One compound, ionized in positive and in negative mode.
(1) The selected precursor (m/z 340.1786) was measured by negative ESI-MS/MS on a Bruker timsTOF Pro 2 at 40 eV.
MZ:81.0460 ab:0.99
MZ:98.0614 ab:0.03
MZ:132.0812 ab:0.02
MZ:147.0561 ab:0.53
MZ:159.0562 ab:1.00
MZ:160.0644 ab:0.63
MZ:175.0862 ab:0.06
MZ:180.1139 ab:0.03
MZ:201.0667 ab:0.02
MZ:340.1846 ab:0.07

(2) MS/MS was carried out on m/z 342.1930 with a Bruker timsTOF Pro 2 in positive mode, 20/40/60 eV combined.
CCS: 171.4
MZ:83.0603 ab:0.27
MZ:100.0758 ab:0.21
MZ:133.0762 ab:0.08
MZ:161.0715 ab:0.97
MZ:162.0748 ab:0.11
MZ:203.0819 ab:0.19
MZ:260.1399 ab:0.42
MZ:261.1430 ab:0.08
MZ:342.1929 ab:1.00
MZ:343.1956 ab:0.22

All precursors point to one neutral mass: 341.1859 from 340.1786 as [M-H]-; 341.1857 from 342.1930 as [M+H]+.
Question: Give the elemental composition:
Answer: C18H23N5O2
Question: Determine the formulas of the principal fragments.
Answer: from the [M+H]+ precursor, 260.1399 C14H18N3O2+, 203.0819 C11H11N2O2+, 161.0715 C9H9N2O+, 100.0758 C5H10NO+, 83.0603 C4H7N2+
Question: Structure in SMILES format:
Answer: N(CCCn1ccnc1C)C(=O)CCc1c(C)[nH]c(=O)c(C#N)c1C
